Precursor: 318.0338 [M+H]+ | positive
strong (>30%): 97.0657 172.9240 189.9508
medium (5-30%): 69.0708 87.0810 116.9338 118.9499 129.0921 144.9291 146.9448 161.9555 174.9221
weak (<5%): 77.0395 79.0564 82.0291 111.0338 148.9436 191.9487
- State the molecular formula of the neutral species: C12H16BrNO4
- Assign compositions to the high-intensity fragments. 189.9508 C5H5BrNO2+, 172.9240 C5H2BrO2+, 146.9448 C4H4BrO+, 144.9291 C4H2BrO+, 129.0921 C7H13O2+, 118.9499 C3H4Br+, 116.9338 C3H2Br+, 97.0657 C6H9O+
- Sum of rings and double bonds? 5
- Structure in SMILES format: COC(=O)CCC(C)(C)NC(=O)c1coc(Br)c1
- Instrument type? Bruker timsTOF Pro 2
- Energy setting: 40 eV
- Collision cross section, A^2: 162.3
